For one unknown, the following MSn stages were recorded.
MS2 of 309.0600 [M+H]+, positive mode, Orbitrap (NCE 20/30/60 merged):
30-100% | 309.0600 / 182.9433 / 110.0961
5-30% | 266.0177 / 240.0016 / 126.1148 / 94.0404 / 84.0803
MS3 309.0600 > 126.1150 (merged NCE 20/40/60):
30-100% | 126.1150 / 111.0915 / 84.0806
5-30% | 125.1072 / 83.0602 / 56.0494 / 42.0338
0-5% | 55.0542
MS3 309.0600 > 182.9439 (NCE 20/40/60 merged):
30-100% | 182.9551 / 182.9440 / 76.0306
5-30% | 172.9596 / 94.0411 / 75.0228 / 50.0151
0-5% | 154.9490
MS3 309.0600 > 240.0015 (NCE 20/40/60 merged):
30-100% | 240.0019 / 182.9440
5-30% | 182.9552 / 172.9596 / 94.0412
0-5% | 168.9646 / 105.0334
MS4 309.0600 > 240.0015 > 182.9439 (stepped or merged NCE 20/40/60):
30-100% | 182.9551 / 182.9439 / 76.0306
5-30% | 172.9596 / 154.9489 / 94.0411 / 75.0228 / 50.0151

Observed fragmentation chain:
C14H18BrN2O+ -(C7H4BrO)-> C7H14N2+
C14H18BrN2O+ -(C7H14N2)-> C7H4BrO+
C14H18BrN2O+ -(C4H7N)-> C10H11BrNO+ -(C3H7N)-> C7H4BrO+
Q: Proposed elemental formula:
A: C14H17BrN2O
Q: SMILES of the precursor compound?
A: O=C(c1ccccc1Br)N1CC(N2CCCC2)C1
